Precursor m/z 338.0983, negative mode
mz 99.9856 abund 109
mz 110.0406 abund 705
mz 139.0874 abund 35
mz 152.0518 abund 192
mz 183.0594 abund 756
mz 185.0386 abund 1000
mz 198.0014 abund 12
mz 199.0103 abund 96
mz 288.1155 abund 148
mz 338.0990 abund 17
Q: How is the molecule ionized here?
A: [M-H]-
Q: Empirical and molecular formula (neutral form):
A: C15H18FN3O3S
Q: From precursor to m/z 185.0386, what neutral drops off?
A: C8H8FNO
Q: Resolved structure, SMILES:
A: O=C(CS(=O)Cc1nc(CC(C)C)no1)Nc1cccc(F)c1
Q: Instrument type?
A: Bruker timsTOF Pro 2
Q: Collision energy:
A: 20 eV
Q: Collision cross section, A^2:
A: 181.6
